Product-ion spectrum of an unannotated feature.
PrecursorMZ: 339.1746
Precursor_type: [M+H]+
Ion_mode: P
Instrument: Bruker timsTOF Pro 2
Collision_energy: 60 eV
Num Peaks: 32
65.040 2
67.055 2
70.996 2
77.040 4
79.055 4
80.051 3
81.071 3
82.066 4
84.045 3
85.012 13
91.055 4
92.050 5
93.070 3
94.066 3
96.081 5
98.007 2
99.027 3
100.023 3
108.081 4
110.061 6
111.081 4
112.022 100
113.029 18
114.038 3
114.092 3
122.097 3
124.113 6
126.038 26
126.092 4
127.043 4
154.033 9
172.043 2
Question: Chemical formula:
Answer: C17H26N2O3S
Question: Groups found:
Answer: amide; morpholine; thiazole
Question: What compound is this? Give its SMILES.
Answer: Cc1ncsc1CCC(=O)N1CC(C)OC2(CCOC(C)C2)C1
